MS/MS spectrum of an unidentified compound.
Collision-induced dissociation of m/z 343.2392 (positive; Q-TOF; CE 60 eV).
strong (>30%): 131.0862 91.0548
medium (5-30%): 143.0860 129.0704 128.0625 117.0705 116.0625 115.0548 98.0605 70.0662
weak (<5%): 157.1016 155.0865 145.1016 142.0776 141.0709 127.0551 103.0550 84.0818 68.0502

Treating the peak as [M+H]+ leaves a neutral of 343.2392 - 1.0073 = 342.2319 Da.
Candidate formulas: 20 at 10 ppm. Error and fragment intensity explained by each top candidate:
C21H30N2O2 +3.5 ppm, 91%
C14H27FN8O +8.0 ppm, 74%
C26H30 -8.3 ppm, 84%
Evidence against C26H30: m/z 98.0605 is matched only by C5H8NO+ from C21H30N2O2.
The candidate C21H30N2O2 wins on explained fragment intensity; error +3.5 ppm, RDBE 8.
Given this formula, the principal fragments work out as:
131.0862 C10H11+, loss of C11H20N2O2
129.0704 C10H9+, loss of C11H22N2O2
128.0625 C10H8+, loss of C11H23N2O2
117.0705 C9H9+, loss of C12H22N2O2
116.0625 C9H8+, loss of C12H23N2O2
115.0548 C9H7+, loss of C12H24N2O2
98.0605 C5H8NO+, loss of C16H23NO
91.0548 C7H7+, loss of C14H24N2O2; benzyl/tropylium
70.0662 C4H8N+, loss of C17H23NO2; pyrrolinium (proline/pyrrolidine immonium)
Likely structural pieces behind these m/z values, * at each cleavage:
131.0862 *C1CCCc2ccccc21
129.0704 *C1CCCc2ccccc21
117.0705 *CCCc1ccccc1*
116.0625 *CCCc1ccccc1*
Which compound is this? N-[(3-methyloxetan-3-yl)methyl]-2-[(1,2,3,4-tetrahydronaphthalen-1-yl)methyl]pyrrolidine-1-carboxamide, C21H30N2O2, SMILES CC1(CNC(=O)N2CCCC2CC2CCCc3ccccc32)COC1.
